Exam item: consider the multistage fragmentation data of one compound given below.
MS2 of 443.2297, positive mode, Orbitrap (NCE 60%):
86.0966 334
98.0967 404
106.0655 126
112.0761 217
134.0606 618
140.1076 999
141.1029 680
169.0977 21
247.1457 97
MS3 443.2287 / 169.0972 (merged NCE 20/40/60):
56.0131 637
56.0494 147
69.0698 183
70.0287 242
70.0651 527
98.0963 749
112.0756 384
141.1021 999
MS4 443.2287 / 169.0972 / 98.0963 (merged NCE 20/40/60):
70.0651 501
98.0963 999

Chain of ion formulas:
C23H31N4O5+, minus C15H18N2O3 gives C8H13N2O2+, minus C2HNO2 gives C6H12N+
{"adduct": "[M+H]+", "formula": "C23H30N4O5", "smiles": "C(C)C1(CC)NC(=O)N(CC(=O)N2CC(C(=O)N3CCCCC3)Oc3ccccc32)C1=O"}
